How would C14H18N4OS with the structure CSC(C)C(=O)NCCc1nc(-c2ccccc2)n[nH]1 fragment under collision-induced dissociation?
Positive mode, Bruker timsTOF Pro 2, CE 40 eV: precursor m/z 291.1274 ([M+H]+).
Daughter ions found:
pk 75.0272 11 (C3H7S+)
pk 104.0503 4
pk 119.0614 4
pk 160.0878 22 (C9H10N3+)
pk 172.0880 100 (C10H10N3+)
pk 189.1143 13 (C10H13N4+)
